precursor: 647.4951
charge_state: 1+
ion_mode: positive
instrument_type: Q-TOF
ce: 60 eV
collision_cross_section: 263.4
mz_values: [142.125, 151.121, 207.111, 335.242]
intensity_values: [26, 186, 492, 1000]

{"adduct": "[2M+Na]+", "formula": "C16H32N4O2", "groups": "tertiary amine; urea; morpholine; pyrrolidine", "smiles": "CN(C)CC1CCN(C(=O)NCC(C)(C)N2CCOCC2)C1"}
